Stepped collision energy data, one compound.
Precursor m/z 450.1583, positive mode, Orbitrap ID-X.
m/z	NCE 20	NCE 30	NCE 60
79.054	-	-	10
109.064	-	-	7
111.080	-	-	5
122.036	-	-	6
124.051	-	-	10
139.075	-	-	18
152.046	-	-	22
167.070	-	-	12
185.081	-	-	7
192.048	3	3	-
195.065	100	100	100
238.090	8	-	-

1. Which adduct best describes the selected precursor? [M+H]+
2. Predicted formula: C22H27NO7S
3. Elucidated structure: CCOC(=O)c1c(NC(=O)c2cc(OC)c(OC)c(OC)c2)sc2c1CC(C)(C)OC2
